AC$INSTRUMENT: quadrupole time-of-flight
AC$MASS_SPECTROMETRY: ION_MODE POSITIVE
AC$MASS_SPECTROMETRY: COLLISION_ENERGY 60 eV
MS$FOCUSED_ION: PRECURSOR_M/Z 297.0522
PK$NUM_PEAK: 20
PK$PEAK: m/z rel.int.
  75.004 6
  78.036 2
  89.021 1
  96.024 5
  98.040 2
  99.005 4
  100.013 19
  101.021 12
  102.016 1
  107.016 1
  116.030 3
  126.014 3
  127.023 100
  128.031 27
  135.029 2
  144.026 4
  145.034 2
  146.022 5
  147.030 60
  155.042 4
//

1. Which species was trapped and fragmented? [M+H]+
2. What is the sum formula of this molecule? C10H11F3N2O3S
3. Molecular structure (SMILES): COC1CN(S(=O)(=O)c2ccc(C(F)(F)F)nc2)C1
4. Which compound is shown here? 5-[(3-methoxyazetidin-1-yl)sulfonyl]-2-(trifluoromethyl)pyridine
